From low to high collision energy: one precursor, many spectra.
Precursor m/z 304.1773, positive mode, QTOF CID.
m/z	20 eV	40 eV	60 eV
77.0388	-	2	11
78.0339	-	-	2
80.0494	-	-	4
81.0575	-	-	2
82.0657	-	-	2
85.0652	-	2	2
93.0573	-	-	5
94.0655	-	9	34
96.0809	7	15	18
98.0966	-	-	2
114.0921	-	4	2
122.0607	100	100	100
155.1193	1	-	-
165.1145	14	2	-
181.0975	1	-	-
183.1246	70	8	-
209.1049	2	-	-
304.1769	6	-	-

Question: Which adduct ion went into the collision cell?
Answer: [M+H]+
Question: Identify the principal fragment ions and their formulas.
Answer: 183.1246 C8H15N4O+, 165.1145 C8H13N4+, 122.0607 C7H8NO+, 96.0809 C6H10N+, 94.0655 C6H8N+, 77.0388 C6H5+
Question: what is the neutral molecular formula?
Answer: C15H21N5O2
Question: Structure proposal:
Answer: Cc1cc(C)c(C(=O)N2CCCC(O)(Cn3ccnn3)C2)[nH]1
